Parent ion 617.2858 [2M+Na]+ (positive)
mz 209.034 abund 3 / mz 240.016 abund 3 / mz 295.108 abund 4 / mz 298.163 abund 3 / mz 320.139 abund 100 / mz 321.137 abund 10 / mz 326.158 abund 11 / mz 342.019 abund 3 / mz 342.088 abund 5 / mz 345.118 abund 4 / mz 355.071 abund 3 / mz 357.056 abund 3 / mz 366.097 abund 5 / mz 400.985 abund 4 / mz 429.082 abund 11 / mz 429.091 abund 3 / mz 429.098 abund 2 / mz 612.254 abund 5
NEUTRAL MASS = 297.1477
FORMULA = C17H19N3O2
GROUPS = amide; benzene ring; pyridine
NAME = 3-(phenylformamido)-N-[1-(pyridin-4-yl)ethyl]propanamide
SMILES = C(C)(NC(=O)CCNC(=O)c1ccccc1)c1ccncc1
INSTRUMENT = Bruker timsTOF Pro 2
COLLISION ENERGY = stepped 20/40/60 eV
